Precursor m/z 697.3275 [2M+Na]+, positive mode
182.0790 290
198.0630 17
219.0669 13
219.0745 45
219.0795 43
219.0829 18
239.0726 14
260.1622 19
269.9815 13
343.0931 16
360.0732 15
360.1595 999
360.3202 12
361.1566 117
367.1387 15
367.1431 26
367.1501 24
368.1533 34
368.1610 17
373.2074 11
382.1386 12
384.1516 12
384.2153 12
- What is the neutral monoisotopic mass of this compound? 337.1689
- Give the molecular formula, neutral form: C18H24FNO4
- Main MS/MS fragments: 182.0790 C7H13NNaO3+
- What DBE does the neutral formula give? 7
- What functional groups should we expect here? carboxylic acid, amide, benzene ring, aryl fluoride
- Identify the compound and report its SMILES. CC(CCc1ccccc1F)C(=O)N(CC(=O)O)C1CCOCC1
- Instrument: Bruker timsTOF Pro 2
- CE: 20/40/60 eV combined
- CCS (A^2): 260.8
